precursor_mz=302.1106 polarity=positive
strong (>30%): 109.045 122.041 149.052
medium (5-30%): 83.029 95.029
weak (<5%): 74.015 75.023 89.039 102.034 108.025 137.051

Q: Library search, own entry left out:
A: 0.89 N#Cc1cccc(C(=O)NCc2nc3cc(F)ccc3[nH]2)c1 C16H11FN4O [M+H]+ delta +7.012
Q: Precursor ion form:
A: [M+H]+
Q: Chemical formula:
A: C16H13F2N3O
Q: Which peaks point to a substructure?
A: 109.045 = fluorobenzyl
Q: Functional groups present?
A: amide, benzene ring, imidazole, aryl fluoride
Q: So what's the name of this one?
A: N-[(5-fluoro-1H-1,3-benzodiazol-2-yl)methyl]-2-(2-fluorophenyl)acetamide
Q: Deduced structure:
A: O=C(Cc1ccccc1F)NCc1nc2cc(F)ccc2[nH]1
Q: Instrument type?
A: Bruker timsTOF Pro 2
Q: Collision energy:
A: 60 eV
Q: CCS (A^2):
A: 168.9
